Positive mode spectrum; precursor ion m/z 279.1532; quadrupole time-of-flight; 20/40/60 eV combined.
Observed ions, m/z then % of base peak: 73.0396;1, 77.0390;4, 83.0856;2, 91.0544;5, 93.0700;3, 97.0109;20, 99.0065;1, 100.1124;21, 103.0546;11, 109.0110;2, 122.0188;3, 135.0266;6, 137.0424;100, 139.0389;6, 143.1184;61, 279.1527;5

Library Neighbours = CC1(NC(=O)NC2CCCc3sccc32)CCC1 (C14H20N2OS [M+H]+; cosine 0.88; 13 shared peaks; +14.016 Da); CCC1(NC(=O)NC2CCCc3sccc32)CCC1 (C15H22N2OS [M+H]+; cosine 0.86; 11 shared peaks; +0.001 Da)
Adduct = [M+H]+
Neutral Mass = 278.1453
Formula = C15H22N2OS
Smiles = N(C(=O)NCC1(CC)CC1)C1CCCc2sccc21
